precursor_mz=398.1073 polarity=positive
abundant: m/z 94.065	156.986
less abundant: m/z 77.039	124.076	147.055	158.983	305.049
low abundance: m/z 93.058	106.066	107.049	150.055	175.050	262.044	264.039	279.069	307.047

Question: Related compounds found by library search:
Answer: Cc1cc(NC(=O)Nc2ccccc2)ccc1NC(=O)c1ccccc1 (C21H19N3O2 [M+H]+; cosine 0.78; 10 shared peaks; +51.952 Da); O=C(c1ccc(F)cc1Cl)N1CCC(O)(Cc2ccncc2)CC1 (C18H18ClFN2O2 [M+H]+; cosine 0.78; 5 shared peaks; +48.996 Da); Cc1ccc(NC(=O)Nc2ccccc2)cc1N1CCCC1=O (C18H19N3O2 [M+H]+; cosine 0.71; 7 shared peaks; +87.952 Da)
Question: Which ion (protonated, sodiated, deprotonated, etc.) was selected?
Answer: [M+H]+
Question: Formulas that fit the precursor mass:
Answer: C12H19F4NO9 (+1.1 ppm), C21H17ClFN3O2 (+1.7 ppm), C11H24ClNO12 (+3.3 ppm), C19H21F2NO2S2 (+4.6 ppm), C17H23Cl2F2NO3 (-5.7 ppm); 167 CHNOPSFCl formulas within 10 ppm
Question: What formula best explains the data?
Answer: C21H17ClFN3O2
Question: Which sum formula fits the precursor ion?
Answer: C21H18ClFN3O2+
Question: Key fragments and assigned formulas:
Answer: 305.049 C15H11ClFN2O2+, 262.044 C14H10ClFNO+, 175.050 C9H7N2O2+, 156.986 C7H3ClFO+, 147.055 C8H7N2O+, 94.065 C6H8N+, 77.039 C6H5+
Question: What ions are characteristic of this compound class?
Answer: 77.039 = phenyl
Question: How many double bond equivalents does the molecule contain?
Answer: 14
Question: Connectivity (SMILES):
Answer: Cc1ccc(NC(=O)Nc2ccccc2)cc1NC(=O)c1ccc(F)cc1Cl
Question: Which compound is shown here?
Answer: 2-chloro-4-fluoro-N-{2-methyl-5-[(phenylcarbamoyl)amino]phenyl}benzamide
Question: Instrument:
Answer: Bruker timsTOF Pro 2
Question: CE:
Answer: 40 eV
Question: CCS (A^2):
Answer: 194.9
